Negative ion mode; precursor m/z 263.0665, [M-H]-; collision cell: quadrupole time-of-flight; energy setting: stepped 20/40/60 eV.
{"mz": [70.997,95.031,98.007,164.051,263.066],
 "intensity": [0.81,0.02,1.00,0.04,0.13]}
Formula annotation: C13H13FN2OS. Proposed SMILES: Cc1ncsc1C(=O)NC(C)c1ccc(F)cc1. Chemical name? N-[1-(4-fluorophenyl)ethyl]-4-methyl-1,3-thiazole-5-carboxamide.
